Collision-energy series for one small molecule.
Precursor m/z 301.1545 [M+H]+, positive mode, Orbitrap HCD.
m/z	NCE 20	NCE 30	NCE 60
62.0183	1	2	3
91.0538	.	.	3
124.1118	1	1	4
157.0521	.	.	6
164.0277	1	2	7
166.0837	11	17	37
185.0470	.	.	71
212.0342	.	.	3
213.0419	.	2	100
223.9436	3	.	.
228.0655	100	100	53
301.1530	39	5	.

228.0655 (C13H10NO3+) dominates at low energy and 213.0419 (C12H7NO3+) at high energy.
{"formula": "C17H20N2O3", "smiles": "CCN(CC)C(=O)c1cccnc1Oc1ccccc1OC"}
